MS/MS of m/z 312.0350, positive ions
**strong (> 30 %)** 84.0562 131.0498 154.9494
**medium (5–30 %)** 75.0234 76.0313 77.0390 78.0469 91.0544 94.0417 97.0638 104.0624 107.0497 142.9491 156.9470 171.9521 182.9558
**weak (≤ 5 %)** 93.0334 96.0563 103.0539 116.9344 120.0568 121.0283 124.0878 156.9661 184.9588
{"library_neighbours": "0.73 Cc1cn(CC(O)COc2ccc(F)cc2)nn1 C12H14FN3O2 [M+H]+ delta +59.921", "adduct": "[M+H]+", "neutral_mass": "311.0269", "formula": "C12H14BrN3O2", "rdbe": "7", "smiles": "Cc1cn(CC(O)COc2ccc(Br)cc2)nn1", "instrument": "Bruker timsTOF Pro 2", "collision_energy": "60 eV", "ccs": "168.9"}
